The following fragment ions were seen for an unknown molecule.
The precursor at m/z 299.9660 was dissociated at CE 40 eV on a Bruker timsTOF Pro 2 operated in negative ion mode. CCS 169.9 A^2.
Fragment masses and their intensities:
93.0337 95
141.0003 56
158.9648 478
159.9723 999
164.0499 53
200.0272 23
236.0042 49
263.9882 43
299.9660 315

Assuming [M-H]-, subtracting the adduct gives 299.9660 + 1.0073 = 300.9733 Da for the neutral.
Of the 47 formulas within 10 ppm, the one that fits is C12H9Cl2NO2S (+0.6 ppm, RDBE 8).
Which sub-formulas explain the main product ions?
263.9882 C12H7ClNO2S-, loss of hydrogen chloride (ClH)
159.9723 C6H4Cl2N-, loss of C6H4O2S
158.9648 C6H3Cl2N-, loss of C6H5O2S
141.0003 C6H5O2S-, loss of C6H3Cl2N
Putative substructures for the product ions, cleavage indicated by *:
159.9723 *Nc1cccc(Cl)c1Cl
158.9648 *Nc1cccc(Cl)c1Cl
141.0003 *S(=O)(=O)c1ccccc1
Our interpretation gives N-(2,3-dichlorophenyl)benzenesulfonamide (C12H9Cl2NO2S): O=S(=O)(Nc1cccc(Cl)c1Cl)c1ccccc1
